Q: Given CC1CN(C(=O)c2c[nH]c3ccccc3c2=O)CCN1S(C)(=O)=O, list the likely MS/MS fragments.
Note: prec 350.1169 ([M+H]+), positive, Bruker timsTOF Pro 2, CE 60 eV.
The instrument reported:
| Product m/z | norm. int. % |
| ----- | ----- |
| 85.0770 | 19 |
| 89.0394 | 24 |
| 101.1080 | 3 |
| 116.0502 | 100 |
| 128.0503 | 20 |
| 144.0452 | 53 |
| 172.0400 | 89 |
CCS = 174.9
